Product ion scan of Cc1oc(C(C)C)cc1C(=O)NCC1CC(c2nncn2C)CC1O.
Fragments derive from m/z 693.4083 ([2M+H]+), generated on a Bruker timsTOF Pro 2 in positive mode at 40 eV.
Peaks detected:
151.077   5 C9H11O2+ | 162.103   3 C9H12N3+ | 180.114   4 C9H14N3O+ | 329.198   9 C18H25N4O2+ | 347.209   100 C18H27N4O3+
